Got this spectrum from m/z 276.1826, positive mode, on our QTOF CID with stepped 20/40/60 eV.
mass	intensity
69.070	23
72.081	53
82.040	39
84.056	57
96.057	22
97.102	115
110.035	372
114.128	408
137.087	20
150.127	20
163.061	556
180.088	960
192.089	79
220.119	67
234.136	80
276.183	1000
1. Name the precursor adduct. [M+H]+
2. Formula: C14H21N5O
3. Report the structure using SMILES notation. CC(C)C(NC(=O)Nc1ccn(CCC#N)n1)C1CC1
